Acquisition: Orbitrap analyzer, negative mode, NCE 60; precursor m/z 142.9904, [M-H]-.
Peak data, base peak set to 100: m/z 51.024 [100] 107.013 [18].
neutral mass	143.9978
formula	C6H5ClO2
fragments	107.013 C6H3O2-
neutral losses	ClH (hydrogen chloride) to 107.013
class	Phenols / Benzenediols
groups	phenol; benzene ring; aryl chloride
smiles	Oc1ccc(Cl)cc1O
name	4-Chlorocatechol
